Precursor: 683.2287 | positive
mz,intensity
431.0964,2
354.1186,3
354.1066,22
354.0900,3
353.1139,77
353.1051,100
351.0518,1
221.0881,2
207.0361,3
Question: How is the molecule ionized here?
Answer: [2M+Na]+
Question: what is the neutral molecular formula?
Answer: C15H17F3N2O3
Question: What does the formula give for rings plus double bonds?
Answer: 7
Question: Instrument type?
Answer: Bruker timsTOF Pro 2
Question: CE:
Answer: 40 eV
Question: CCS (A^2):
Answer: 236.5
